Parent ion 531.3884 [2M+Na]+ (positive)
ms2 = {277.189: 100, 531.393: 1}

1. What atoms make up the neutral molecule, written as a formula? C14H26N2O2
2. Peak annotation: 277.189 C14H26N2NaO2+
3. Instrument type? Bruker timsTOF Pro 2
4. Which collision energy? 20/40/60 eV combined
5. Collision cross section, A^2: 242.8
